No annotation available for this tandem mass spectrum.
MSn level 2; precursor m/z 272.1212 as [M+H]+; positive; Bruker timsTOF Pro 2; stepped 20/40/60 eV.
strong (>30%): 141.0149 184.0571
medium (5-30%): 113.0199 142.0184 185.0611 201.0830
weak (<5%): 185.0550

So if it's [M+H]+, the molecule itself is 272.1212 - 1.0073 = 271.1139 Da.
Formula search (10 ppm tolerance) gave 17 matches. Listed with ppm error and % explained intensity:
C7H21N5O2S2 +0.9 ppm, 94%
C12H15F2N3O2 +2.5 ppm, 97%
C9H22ClN3O2S +6.6 ppm, 93%
C15H14FN3O +6.8 ppm, 80%
C8H22N3O3PS +7.3 ppm, 97%
Coverage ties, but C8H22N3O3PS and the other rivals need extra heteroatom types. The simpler C12H15F2N3O2 is right (+2.5 ppm; RDBE 6).
Can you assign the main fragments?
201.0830 C9H11F2N2O+, loss of C3H5NO
184.0571 C9H8F2NO+, loss of C3H8N2O
141.0149 C7H3F2O+, loss of C5H13N3O
113.0199 C6H3F2+, loss of C6H13N3O2
Correct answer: CCNC(=O)NCCNC(=O)c1ccc(F)cc1F with formula C12H15F2N3O2
